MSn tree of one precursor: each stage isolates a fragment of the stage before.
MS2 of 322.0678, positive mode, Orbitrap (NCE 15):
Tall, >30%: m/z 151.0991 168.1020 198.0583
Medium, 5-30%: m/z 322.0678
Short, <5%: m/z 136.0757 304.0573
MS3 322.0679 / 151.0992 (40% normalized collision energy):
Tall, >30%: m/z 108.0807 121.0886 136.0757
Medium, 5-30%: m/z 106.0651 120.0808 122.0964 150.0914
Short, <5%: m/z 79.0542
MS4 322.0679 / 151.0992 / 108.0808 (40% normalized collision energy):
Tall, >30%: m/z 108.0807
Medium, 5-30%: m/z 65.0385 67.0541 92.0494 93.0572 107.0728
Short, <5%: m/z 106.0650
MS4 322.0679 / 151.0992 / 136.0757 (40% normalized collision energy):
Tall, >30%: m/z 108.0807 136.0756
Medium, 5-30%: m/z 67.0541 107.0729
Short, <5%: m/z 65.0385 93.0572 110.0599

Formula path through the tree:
C14H16N3O2S2+, minus C5H3N2OS2 gives C9H13NO+, minus C2H3O gives C7H10N+
C14H16N3O2S2+, minus C5H3N2OS2 gives C9H13NO+, minus CH3 gives C8H10NO+
1. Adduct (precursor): [M+H]+
2. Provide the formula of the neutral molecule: C14H15N3O2S2
3. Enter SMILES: COc1c(C)cnc(C[S+]([O-])c2nc3sccc3[nH]2)c1C
